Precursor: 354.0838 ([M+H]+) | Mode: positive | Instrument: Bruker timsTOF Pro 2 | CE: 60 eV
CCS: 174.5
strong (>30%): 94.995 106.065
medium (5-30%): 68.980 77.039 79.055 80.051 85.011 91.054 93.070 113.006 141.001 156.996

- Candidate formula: C16H19NO4S2
- Functional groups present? carboxylic acid, sulfonamide, pyrrolidine, thiophene
- Tentative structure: S(=O)(=O)(c1cc(C)c(C(=O)O)s1)N1CC2C3C=CC(CC3)C2C1
